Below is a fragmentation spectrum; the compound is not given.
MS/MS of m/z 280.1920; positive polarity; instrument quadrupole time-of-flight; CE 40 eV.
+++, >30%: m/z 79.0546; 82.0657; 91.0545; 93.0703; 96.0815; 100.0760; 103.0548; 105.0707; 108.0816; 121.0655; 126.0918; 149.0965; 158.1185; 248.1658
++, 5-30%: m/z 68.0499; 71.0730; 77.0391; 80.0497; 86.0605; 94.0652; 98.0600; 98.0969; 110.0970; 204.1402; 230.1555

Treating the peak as [M+H]+ leaves a neutral of 280.1920 - 1.0073 = 279.1847 Da.
Formula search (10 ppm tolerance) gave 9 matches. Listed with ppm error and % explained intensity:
C9H25N7OS +2.1 ppm, 50%
C14H22FN5 -4.3 ppm, 76%
C16H25NO3 +4.6 ppm, 99%
C10H26N5O2P +8.3 ppm, 51%
C11H23F2N5O -8.4 ppm, 47%
Assigning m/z 121.0655 as C8H9O+ works for C16H25NO3; the same peak has no subformula in C14H22FN5.
Fragment-based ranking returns C16H25NO3; error = +4.6 ppm, RDBE = 5.
Candidate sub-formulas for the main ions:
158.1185 C8H16NO2+, loss of C8H10O
126.0918 C7H12NO+, loss of C9H14O2
121.0655 C8H9O+, loss of C8H17NO2
108.0816 C7H10N+, loss of C9H16O3
100.0760 C5H10NO+, loss of C11H16O2
Substructure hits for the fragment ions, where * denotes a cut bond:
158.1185 *CCN1CC(OC)CC1CO
121.0655 *Oc1cccc(CC)c1
What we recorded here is [(2S,4S)-1-[2-(3-ethylphenoxy)ethyl]-4-methoxypyrrolidin-2-yl]methanol, with formula C16H25NO3 and SMILES N1(CCOc2cccc(CC)c2)CC(OC)CC1CO.
